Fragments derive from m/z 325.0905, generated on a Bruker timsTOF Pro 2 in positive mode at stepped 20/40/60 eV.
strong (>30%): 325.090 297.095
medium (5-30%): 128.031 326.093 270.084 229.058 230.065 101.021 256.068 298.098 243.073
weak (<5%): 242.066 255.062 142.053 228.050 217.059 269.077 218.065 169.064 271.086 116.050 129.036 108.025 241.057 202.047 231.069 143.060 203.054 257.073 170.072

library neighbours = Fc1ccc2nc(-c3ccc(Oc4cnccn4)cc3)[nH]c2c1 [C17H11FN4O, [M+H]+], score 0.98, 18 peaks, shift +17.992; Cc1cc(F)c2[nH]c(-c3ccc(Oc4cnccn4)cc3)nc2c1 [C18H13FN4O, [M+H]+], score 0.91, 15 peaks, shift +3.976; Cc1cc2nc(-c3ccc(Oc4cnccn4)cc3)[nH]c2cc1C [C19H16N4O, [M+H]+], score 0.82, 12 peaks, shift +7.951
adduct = [M+H]+
candidate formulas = C17H10F2N4O (+3.0 ppm), C17H13FN4S (-3.9 ppm), C14H16F4O2S (+7.7 ppm); 75 CHNOPSFCl formulas within 10 ppm
formula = C17H10F2N4O
fragments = 297.095 C16H11F2N4+, 230.065 C13H8F2N2+, 229.058 C13H7F2N2+, 228.050 C13H6F2N2+
groups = benzene ring; imidazole; aryl fluoride
smiles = Fc1cc2nc(-c3ccc(Oc4cnccn4)cc3)[nH]c2cc1F
